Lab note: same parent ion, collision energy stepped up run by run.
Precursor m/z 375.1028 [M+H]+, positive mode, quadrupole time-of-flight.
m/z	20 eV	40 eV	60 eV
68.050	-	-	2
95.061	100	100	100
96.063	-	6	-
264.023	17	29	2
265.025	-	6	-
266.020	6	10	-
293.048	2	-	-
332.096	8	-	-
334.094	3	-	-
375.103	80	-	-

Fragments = 264.023 C13H8ClFNO2+; 95.061 C5H7N2+
Formula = C18H16ClFN4O2
Smiles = Cn1ccc(CNC(=O)c2cn(C3CC3)c3cc(Cl)c(F)cc3c2=O)n1
